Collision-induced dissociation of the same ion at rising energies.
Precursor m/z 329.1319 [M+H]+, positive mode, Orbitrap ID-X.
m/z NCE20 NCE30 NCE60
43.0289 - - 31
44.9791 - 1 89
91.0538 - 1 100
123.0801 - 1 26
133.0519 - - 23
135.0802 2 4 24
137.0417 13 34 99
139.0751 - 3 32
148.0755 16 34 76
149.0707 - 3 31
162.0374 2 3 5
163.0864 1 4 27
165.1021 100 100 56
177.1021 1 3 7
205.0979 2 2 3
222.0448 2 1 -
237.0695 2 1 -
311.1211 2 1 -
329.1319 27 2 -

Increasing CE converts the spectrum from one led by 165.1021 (C9H13N2O+) to one led by 91.0538 (C7H7+).
Q: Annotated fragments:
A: 165.1021 C9H13N2O+, 163.0864 C9H11N2O+, 149.0707 C8H9N2O+, 148.0755 C9H10NO+, 137.0417 C8H9S+, 133.0519 C8H7NO+, 123.0801 C8H11O+, 91.0538 C7H7+
Q: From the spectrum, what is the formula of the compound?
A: C18H20N2O2S
Q: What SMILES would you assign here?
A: COc1cc(C=NNC(=O)CSc2ccccc2C)ccc1C
Q: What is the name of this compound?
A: N'-(3-methoxy-4-methylbenzylidene)-2-[(2-methylphenyl)sulfanyl]acetohydrazide
